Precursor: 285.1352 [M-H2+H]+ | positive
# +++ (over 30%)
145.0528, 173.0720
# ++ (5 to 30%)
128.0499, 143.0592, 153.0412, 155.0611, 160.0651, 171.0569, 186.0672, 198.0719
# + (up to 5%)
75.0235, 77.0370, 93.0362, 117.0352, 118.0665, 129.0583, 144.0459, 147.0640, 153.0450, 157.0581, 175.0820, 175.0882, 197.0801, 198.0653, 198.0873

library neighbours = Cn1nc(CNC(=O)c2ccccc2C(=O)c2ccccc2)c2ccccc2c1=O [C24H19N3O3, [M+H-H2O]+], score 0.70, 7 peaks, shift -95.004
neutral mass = 286.1430
candidate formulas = C15H18N4O2 (+2.1 ppm), C14H22O6 (+6.8 ppm), C11H24ClFN2O3 (-8.3 ppm); 23 CHNOPSFCl formulas within 10 ppm
formula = C15H18N4O2
precursor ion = C15H17N4O2+
smiles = CC(C)c1nc(CNc2ccc3c(c2)C(=O)NCC3)no1
instrument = Bruker timsTOF Pro 2
collision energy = 40 eV
ccs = 168.9
